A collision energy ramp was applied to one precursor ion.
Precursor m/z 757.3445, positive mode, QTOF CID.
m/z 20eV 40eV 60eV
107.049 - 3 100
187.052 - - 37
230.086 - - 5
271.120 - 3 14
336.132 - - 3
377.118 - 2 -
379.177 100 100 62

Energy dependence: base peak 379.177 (C21H23N4O3+) at low CE -> 107.049 (C7H7O+) at high CE.
Question: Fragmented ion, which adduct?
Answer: [2M+H]+
Question: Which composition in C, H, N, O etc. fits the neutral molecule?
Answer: C21H22N4O3
Question: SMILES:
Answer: C1CN(Cc2cccc(O)c2)CCN1C(=O)c1cccc(-c2nnc(C)o2)c1
Question: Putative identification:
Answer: 3-({4-[3-(5-methyl-1,3,4-oxadiazol-2-yl)benzoyl]piperazin-1-yl}methyl)phenol
